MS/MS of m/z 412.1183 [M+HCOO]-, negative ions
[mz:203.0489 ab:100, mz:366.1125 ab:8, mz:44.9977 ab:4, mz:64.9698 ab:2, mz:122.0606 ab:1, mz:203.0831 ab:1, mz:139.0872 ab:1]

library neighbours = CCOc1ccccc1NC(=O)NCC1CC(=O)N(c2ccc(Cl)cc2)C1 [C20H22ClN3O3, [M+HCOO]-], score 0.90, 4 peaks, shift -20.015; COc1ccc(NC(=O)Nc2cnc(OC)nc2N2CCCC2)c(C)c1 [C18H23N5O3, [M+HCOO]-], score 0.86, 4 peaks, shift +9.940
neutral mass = 367.1202
formula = C16H21N3O5S
fragments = 366.1125 C16H20N3O5S-; 203.0489 C7H11N2O3S-
groups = amide; sulfone; methoxy; urea; benzene ring
smiles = COc1ccc(CNC(=O)N2CC3(C2)C(C(N)=O)CCS3(=O)=O)cc1
instrument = Orbitrap ID-X
collision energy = NCE 20%
